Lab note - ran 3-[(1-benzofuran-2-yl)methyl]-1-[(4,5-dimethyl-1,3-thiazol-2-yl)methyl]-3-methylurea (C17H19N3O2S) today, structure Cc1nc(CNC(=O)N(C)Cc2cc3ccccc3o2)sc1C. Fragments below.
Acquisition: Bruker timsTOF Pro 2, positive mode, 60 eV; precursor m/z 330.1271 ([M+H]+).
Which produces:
70.9955 46
77.0391 168 C6H5+
85.0112 41
86.0190 177
102.0469 26 C8H6+
103.0546 164 C8H7+
105.0339 42
126.0375 355 C6H8NS+
131.0494 999 C9H7O+
